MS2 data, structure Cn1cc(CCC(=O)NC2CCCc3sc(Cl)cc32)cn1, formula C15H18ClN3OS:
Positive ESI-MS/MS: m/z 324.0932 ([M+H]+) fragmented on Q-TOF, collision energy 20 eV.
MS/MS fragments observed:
LARGE: [171.0035 [C8H8ClS+]	324.0938 [C15H19ClN3OS+]]
MEDIUM: [137.0714 [C7H9N2O+]	154.0979 [C7H12N3O+]]
SMALL: [95.0606 [C5H7N2+]	135.0268 [C8H7S+]]
CCS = 169.9
